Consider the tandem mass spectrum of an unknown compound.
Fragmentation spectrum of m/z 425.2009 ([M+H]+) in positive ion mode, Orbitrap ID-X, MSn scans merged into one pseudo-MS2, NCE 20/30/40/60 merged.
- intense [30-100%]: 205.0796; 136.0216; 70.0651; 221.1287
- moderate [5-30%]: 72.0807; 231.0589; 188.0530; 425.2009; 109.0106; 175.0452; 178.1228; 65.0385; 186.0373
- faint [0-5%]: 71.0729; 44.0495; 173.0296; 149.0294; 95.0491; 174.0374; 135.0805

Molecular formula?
C23H28N4O2S
Structure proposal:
CN(C)CCOc1cccc(CNC(=O)N2CCCC2c2nc3ccccc3s2)c1
